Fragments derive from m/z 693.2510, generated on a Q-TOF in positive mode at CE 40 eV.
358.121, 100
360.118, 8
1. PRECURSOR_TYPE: [2M+Na]+
2. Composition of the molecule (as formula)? C16H21N3O3S
